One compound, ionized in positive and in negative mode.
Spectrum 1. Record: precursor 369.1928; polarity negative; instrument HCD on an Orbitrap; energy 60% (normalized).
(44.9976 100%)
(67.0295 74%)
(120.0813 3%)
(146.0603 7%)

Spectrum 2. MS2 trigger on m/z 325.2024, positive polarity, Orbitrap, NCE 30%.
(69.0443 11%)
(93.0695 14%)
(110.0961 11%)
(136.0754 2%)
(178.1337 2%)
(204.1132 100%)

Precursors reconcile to 324.1946 from 369.1928 as [M+HCOO]-; 324.1951 from 325.2024 as [M+H]+.
Q: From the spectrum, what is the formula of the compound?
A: C19H24N4O
Q: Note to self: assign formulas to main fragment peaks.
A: from the [M+H]+ precursor, 204.1132 C11H14N3O+, 110.0961 C7H12N+, 93.0695 C7H9+, 69.0443 C3H5N2+
Q: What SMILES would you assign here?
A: Cc1ccc(NC(=O)N2C3CCC2CC(n2cccn2)C3)cc1C
